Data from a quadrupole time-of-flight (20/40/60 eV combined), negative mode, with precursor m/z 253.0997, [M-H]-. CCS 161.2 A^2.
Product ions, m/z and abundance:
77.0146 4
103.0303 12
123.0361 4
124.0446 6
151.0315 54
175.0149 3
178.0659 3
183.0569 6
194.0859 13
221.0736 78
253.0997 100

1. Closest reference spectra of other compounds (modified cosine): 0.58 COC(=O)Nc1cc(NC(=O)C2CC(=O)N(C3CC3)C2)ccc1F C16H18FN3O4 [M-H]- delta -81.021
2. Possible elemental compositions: C13H19O3P (-0.8 ppm), C12H15FN2O3 (+1.2 ppm), C12H18N2O2S (-7.6 ppm); 19 CHNOPSFCl formulas within 10 ppm
3. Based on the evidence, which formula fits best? C12H15FN2O3
4. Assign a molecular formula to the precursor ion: C12H14FN2O3-
5. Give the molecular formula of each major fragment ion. 221.0736 C11H10FN2O2-; 194.0859 C10H11FN2O-; 183.0569 C11H7N2O-; 151.0315 C7H4FN2O-; 124.0446 C6H5FN2-; 123.0361 C6H4FN2-; 103.0303 C6H3N2-
6. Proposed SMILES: COC(=O)Nc1ccc(NC(=O)C(C)C)cc1F
